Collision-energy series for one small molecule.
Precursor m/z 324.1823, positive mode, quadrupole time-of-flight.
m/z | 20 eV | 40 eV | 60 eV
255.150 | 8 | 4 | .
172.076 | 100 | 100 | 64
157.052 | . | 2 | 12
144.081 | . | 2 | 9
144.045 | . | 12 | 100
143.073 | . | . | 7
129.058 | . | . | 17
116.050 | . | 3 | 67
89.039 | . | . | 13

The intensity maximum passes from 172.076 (C11H10NO+) at low energy to 144.045 (C9H6NO+) at high energy.
1. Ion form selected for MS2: [M+H]+
2. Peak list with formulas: 172.076 C11H10NO+; 144.045 C9H6NO+; 129.058 C9H7N+; 116.050 C8H6N+
3. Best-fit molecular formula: C18H21N5O
4. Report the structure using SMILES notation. CCn1cc(C(=O)N2CCCC2Cn2cncn2)c2ccccc21
